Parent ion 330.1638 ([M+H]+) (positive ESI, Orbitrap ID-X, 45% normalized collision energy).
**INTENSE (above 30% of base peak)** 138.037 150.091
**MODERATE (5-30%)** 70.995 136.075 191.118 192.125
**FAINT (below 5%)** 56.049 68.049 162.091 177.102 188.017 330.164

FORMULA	C18H23N3OS
SMILES	COc1cccc(N2CCN(Cc3csc(C4CC4)n3)CC2)c1
